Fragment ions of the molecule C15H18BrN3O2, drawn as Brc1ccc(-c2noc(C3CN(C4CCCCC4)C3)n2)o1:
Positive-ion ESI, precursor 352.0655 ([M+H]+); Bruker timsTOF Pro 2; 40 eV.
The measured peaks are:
strong (above 30% of base peak): 83.0860 112.1129 136.0518 240.9607. medium (5-30%): 96.0817 111.0564 119.0604 134.0476 162.0423 184.9348 185.9418 198.9509.
Collision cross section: 180.9
